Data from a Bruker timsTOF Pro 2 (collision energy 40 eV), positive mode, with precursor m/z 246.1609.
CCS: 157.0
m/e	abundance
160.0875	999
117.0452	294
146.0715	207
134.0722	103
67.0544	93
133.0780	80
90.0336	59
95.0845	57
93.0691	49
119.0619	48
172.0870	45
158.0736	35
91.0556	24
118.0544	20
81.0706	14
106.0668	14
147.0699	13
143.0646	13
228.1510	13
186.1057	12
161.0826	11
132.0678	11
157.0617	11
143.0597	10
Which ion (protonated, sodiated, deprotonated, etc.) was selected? [M+H]+. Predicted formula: C14H19N3O. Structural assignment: Cc1ccc(N2CCCC(C)(O)CC2)nc1C#N.
